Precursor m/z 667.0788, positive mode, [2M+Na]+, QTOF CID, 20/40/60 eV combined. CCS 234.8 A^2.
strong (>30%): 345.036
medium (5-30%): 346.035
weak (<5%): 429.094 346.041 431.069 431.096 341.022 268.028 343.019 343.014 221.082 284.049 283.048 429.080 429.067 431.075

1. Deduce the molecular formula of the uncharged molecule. C14H14N2O3S2
